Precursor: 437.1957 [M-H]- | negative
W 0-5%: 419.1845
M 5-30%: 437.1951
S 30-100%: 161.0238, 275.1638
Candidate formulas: C26H30O6 (-2.9 ppm), C18H31FN2O9 (+3.7 ppm), C24H30ClF3N2 (-4.5 ppm), C19H36ClN2O5P (-4.7 ppm); 72 CHNOPSFCl formulas within 5 ppm. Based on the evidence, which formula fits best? C26H30O6. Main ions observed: 275.1638 C17H23O3-, 161.0238 C9H5O3-. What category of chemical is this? Flavonoids / Flavans. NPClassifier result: Shikimates and Phenylpropanoids; Flavonoids; Flavanones. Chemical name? Kurarinone. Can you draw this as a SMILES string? C=C(C)C(CC=C(C)C)Cc1c(O)cc(OC)c2c1OC(c1ccc(O)cc1O)CC2=O. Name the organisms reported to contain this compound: Sophora flavescens, Megaselia flavescens and others. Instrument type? Orbitrap ID-X. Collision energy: NCE 20%.
